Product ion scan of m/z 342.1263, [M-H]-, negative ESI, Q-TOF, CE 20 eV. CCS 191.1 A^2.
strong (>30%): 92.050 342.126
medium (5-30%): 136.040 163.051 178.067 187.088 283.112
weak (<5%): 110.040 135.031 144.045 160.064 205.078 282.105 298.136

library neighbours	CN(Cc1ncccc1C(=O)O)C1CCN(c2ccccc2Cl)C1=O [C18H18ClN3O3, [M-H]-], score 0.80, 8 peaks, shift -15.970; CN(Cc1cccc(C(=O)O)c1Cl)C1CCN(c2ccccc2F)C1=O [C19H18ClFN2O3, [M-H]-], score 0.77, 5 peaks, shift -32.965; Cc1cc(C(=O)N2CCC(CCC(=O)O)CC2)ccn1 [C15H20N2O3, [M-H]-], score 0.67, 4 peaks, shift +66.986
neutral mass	343.1332
candidate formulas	C9H20F2N7O3P (+0.7 ppm), C18H18FN3O3 (+1.0 ppm), C13H22ClN7S (-3.0 ppm), C21H17N3O2 (+4.4 ppm), C10H19F2N5O6 (+9.4 ppm); 57 CHNOPSFCl formulas within 10 ppm
formula	C18H18FN3O3
smiles	CN(Cc1ncccc1C(=O)O)C1CCN(c2ccccc2F)C1=O
name	2-({[1-(2-fluorophenyl)-2-oxopyrrolidin-3-yl](methyl)amino}methyl)pyridine-3-carboxylic acid
